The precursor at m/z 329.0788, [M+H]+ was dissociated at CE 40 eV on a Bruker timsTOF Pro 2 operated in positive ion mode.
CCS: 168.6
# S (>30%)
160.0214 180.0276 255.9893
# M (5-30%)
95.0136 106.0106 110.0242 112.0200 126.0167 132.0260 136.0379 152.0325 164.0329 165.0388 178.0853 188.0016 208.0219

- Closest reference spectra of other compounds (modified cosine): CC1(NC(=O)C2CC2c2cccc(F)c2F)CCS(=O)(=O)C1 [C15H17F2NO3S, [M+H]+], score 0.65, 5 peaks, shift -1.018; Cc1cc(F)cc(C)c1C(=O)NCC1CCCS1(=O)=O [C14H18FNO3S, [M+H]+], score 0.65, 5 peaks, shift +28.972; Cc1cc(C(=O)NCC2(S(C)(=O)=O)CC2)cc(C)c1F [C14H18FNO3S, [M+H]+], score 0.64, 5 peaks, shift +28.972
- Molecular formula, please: C11H15F3N2O4S
- Which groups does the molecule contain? amide, sulfonamide, furan, trifluoromethyl
- Annotation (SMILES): CCCN(CC(F)(F)F)C(=O)c1ccc(S(=O)(=O)NC)o1
